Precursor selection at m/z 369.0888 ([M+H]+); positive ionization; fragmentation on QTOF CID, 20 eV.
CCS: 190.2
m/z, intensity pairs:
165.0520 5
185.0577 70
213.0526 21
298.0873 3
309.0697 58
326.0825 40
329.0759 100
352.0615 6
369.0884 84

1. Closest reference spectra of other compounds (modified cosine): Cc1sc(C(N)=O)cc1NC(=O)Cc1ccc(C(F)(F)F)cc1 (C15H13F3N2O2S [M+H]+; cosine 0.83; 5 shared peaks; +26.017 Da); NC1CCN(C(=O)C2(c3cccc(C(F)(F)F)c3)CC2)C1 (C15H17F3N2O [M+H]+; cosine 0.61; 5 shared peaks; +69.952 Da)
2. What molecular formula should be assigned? C17H15F3N2O2S
3. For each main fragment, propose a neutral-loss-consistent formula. 352.0615 C17H13F3NO2S+; 329.0759 C17H14FN2O2S+; 326.0825 C16H15F3NOS+; 309.0697 C17H13N2O2S+; 298.0873 C15H15F3NS+; 213.0526 C11H8F3O+; 185.0577 C10H8F3+
4. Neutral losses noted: H3N (ammonia) to 352.0615, CHNO (isocyanic acid) to 326.0825
5. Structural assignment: O=C(Nc1cc(C(N)=O)sc1C)C1(c2cccc(C(F)(F)F)c2)CC1
